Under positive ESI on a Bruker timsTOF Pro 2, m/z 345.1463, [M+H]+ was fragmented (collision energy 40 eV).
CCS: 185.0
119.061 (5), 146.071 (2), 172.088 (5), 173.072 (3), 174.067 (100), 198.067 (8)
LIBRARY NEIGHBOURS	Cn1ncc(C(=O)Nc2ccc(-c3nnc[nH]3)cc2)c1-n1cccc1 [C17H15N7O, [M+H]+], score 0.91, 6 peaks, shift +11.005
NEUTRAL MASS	344.1386
FORMULA	C19H16N6O
RDBE	15
SMILES	Cn1ncc(C(=O)Nc2cnc(-c3ccccc3)nc2)c1-n1cccc1
